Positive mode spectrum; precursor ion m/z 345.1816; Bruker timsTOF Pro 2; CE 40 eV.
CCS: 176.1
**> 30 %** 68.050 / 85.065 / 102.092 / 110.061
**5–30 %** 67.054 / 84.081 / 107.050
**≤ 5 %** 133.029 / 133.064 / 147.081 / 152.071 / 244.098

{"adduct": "[M+H]+", "neutral_mass": "344.1736", "candidate_formulas": "C19H30ClFS (+0.7 ppm), C20H20N6 (-1.8 ppm), C19H24N2O4 (+2.1 ppm), C12H21FN8O3 (+6.6 ppm); 53 CHNOPSFCl formulas within 10 ppm", "formula": "C19H24N2O4", "fragments": "110.061 C6H8NO+; 102.092 C5H12NO+; 85.065 C5H9O+", "groups": "amide; benzene ring", "smiles": "Cc1noc(C)c1COc1ccc(CC(=O)NCC2CCCO2)cc1", "name": "2-{4-[(3,5-dimethyl-1,2-oxazol-4-yl)methoxy]phenyl}-N-[(oxolan-2-yl)methyl]acetamide"}
